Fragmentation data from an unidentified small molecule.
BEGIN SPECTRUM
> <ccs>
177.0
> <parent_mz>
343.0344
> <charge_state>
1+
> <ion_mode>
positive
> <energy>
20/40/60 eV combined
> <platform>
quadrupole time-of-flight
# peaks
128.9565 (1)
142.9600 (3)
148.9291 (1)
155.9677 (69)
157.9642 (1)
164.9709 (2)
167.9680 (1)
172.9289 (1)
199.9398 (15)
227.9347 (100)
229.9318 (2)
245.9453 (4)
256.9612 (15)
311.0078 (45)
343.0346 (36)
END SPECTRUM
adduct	[M+H]+
neutral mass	342.0263
formula	C14H15ClN2O2S2
smiles	COC1CCN(C(=O)c2csc(-c3ccc(Cl)s3)n2)CC1
